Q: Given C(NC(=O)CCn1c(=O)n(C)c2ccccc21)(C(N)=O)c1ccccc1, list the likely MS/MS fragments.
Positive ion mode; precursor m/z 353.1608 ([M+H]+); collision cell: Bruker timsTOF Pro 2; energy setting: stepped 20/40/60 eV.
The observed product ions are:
mz  norm. int.  annotation
92.0498  4
106.0655  4  C7H8N+
133.0765  15  C8H9N2+
149.0716  5  C8H9N2O+
161.0716  100  C9H9N2O+
203.0822  78  C11H11N2O2+
Collision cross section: 185.4
